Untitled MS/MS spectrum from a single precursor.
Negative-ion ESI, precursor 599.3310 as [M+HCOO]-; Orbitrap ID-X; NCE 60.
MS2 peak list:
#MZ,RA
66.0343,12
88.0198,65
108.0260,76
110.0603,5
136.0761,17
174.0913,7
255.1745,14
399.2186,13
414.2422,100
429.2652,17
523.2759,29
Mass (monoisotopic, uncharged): 554.3320
Give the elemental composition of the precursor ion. C34H45F2N2O5-
Suggest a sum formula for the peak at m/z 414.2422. C28H32NO2-
The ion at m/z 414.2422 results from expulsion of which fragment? C6H13F2NO3
Best-fit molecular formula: C33H44F2N2O3
Functional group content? amide; ketone; nitrile
Give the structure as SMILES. CC1(C)C(=O)C(C#N)=CC2(C)C3=CC(=O)C4C5CC(C)(C)CCC5(NC(=O)C(C)(F)F)CCC4(C)C3(C)CCC12
What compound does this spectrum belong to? Omaveloxolone
